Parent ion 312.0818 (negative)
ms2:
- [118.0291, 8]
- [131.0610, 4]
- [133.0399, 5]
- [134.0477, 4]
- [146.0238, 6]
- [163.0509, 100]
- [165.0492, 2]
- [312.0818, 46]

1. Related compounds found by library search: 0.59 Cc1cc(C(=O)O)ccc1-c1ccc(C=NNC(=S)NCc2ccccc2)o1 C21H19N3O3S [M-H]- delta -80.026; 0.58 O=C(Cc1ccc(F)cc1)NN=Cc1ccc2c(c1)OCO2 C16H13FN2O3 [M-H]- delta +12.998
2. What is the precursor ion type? [M-H]-
3. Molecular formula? C16H15N3O2S
4. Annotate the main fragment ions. 163.0509 C8H7N2O2-, 146.0238 C8H4NO2-, 118.0291 C7H4NO-
5. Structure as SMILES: Cc1cccc(NC(=S)NN=Cc2ccc3c(c2)OCO3)c1
6. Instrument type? Orbitrap ID-X
7. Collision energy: stepped or merged NCE 15/20/60
